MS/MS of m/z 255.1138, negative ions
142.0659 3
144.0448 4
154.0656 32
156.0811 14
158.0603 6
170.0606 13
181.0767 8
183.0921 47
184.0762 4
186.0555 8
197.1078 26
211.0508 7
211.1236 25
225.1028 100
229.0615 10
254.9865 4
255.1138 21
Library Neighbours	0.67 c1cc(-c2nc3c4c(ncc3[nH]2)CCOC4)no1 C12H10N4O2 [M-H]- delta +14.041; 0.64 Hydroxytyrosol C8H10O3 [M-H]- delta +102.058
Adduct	[M-H]-
Neutral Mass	256.1212
Formula	C15H16N2O2
Fragments	225.1028 C14H13N2O-; 211.1236 C14H15N2-; 197.1078 C13H13N2-; 183.0921 C12H11N2-; 181.0767 C12H9N2-; 170.0606 C11H8NO-; 156.0811 C11H10N-; 154.0656 C11H8N-
Smiles	CCN1CCc2nc3ccccc3c(C(=O)O)c2C1
Instrument	Orbitrap ID-X
Collision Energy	NCE 20/30/60 merged
